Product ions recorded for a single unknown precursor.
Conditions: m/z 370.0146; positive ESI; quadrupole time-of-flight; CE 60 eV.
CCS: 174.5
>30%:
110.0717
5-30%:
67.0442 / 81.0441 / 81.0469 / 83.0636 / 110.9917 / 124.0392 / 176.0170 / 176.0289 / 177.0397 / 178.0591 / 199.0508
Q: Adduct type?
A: [M+H]+
Q: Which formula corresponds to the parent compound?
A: C11H10F3N3O4S2
Q: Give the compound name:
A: 5-{[5-methyl-1-(2,2,2-trifluoroethyl)-1H-pyrazol-3-yl]sulfamoyl}thiophene-3-carboxylic acid
Q: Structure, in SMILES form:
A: Cc1cc(NS(=O)(=O)c2cc(C(=O)O)cs2)nn1CC(F)(F)F
